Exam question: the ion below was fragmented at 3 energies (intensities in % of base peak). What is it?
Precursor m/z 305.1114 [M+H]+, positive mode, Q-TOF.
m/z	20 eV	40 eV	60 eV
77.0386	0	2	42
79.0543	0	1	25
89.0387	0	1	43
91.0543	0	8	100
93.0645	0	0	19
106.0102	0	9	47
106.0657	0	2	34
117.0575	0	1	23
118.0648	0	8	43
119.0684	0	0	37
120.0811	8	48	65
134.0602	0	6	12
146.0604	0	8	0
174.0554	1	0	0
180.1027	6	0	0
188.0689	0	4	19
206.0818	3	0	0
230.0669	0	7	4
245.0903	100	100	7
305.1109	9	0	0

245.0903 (C11H12F3N2O+) rules the low-energy spectrum, and 91.0543 (C7H7+) rules the high-energy one.
- What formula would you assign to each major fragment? 245.0903 C11H12F3N2O+; 188.0689 C9H9F3N+; 134.0602 C8H8NO+; 120.0811 C8H10N+; 118.0648 C8H8N+; 117.0575 C8H7N+; 106.0657 C7H8N+; 106.0102 C3H2F2NO+
- What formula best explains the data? C13H15F3N2O3
- Translate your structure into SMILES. O=C(CNc1cc(C(=O)NCC(F)(F)F)ccc1C)OC
